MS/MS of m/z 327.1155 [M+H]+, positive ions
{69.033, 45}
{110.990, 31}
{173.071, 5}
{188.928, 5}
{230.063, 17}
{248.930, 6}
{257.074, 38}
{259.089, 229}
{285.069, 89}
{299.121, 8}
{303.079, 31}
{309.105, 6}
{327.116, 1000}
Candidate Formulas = C16H20FO4P (-0.3 ppm), C7H18ClF3N6O3 (+0.4 ppm), C18H18N2O2S (-2.1 ppm), C10H20ClFN6OS (-3.0 ppm), C13H21F2O5P (-3.8 ppm); 33 CHNOPSFCl formulas within 5 ppm
Formula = C18H18N2O2S
Rdbe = 11
Smiles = O=C(Nc1ccc2c(c1)CN(C(=O)C1CC1)CC2)c1cccs1
Instrument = Orbitrap ID-X
Collision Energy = NCE 20
